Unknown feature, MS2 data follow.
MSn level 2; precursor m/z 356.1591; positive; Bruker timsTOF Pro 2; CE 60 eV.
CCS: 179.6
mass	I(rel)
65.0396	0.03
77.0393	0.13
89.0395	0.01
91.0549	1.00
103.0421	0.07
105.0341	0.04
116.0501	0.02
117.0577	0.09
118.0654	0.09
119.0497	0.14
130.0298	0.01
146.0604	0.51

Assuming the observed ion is [M+H]+, M is 356.1591 - 1.0073 = 355.1518 Da.
Elemental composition C17H20F3N3O2 (+3.0 ppm, RDBE 8), picked from 58 formulas within 10 ppm.
Fragment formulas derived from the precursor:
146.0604 C9H8NO+, loss of C8H13F3N2O
118.0654 C8H8N+, loss of C9H13F3N2O2
117.0577 C8H7N+, loss of C9H14F3N2O2
103.0421 C7H5N+, loss of C10H16F3N2O2
These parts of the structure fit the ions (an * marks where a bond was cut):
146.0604 *Cc1ccc(OC)c(C#N)c1
118.0654 *Cc1ccc(*)c(C#N)c1
117.0577 *Cc1ccc(*)c(C#N)c1
103.0421 *c1ccc(*)c(C#N)c1
With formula C17H20F3N3O2, the structure that explains the spectrum is COc1ccc(CN2CC(NC(C)=O)CCC2C(F)(F)F)cc1C#N.
